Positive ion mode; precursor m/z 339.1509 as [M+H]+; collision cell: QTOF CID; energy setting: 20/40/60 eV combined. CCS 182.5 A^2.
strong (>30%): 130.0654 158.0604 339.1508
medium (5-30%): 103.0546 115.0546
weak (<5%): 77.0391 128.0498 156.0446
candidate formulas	C20H19FN2O2 (+1.7 ppm), C17H23ClF4 (+3.5 ppm), C15H22N4O3S (+7.0 ppm); 52 CHNOPSFCl formulas within 10 ppm
formula	C20H19FN2O2
fragments	158.0604 C10H8NO+; 130.0654 C9H8N+; 128.0498 C9H6N+; 115.0546 C9H7+; 103.0546 C8H7+
groups	tertiary amine, benzene ring, pyridine, morpholine, aryl fluoride
smiles	O=c1[nH]c2ccccc2cc1CN1CCOC(c2cccc(F)c2)C1
